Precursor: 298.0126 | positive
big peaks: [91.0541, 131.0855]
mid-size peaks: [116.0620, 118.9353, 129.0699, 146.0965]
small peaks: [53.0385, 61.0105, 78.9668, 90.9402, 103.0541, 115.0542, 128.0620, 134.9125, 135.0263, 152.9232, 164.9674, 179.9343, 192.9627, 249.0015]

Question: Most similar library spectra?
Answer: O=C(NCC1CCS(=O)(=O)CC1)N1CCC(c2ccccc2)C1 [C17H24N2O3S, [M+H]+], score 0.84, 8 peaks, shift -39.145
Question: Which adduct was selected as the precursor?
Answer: [M+H]+
Question: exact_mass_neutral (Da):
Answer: 297.0049
Question: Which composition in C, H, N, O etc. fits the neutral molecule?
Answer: C13H12ClNOS2
Question: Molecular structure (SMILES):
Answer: CC1c2ccccc2CCN1c1ssc(=O)c1Cl
Question: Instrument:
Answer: Orbitrap ID-X
Question: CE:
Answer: NCE 60%
